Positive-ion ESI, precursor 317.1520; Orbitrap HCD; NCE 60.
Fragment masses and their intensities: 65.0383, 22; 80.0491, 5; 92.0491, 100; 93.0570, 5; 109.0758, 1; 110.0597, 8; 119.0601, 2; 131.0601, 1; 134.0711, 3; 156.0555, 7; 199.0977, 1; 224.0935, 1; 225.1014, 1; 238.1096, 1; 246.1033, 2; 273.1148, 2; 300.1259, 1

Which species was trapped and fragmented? [M+H]+. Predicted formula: C18H16N6. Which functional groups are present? benzene ring; pyridine; pyrazole; pyrimidine. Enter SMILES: Cc1cccc(-n2ncc3c(NCc4cccnc4)ncnc32)c1.
